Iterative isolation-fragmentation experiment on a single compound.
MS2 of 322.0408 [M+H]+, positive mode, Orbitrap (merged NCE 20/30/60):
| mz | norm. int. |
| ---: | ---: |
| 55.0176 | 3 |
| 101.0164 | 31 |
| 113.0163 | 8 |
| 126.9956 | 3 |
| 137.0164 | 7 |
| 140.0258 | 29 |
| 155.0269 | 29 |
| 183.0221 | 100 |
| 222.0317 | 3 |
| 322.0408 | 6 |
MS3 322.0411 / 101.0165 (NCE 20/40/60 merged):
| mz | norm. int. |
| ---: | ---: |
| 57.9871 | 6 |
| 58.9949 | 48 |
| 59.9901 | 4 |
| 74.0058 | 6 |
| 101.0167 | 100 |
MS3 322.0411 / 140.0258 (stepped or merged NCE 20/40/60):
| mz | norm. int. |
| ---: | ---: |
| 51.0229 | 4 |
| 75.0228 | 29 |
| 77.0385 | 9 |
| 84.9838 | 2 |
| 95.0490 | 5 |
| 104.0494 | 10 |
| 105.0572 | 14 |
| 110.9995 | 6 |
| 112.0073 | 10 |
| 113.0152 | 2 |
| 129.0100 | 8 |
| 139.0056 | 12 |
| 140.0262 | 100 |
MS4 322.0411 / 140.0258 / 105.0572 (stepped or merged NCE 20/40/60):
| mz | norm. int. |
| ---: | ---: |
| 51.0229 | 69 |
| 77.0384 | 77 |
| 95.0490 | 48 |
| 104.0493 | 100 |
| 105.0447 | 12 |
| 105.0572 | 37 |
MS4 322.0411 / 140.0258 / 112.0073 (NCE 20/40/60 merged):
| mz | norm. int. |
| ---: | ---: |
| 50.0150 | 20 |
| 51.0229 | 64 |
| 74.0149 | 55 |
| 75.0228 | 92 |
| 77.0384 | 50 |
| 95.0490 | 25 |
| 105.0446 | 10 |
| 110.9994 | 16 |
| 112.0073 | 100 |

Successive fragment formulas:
C14H13ClN3O2S+, minus C11H8ClNO2 gives C3H5N2S+
C14H13ClN3O2S+, minus C7H6N2O2S gives C7H7ClN+, minus Cl gives C7H7N+
C14H13ClN3O2S+, minus C7H6N2O2S gives C7H7ClN+, minus CH2N gives C6H5Cl+
- Based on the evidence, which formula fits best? C14H12ClN3O2S
- Output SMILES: O=C(Nc1nccs1)C1CC(=O)N(c2cccc(Cl)c2)C1
